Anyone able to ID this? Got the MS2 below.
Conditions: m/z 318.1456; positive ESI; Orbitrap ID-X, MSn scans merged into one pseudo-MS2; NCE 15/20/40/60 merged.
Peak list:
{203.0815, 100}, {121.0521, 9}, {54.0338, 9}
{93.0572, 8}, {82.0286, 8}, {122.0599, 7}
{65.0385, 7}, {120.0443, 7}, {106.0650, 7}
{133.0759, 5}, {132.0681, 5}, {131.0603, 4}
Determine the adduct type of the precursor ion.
[M+H]+
Formula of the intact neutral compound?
C16H19N3O4
Deduced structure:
Cc1cc(-n2c(C)cc(C(=O)N3CCCC3C(=O)O)c2C)no1
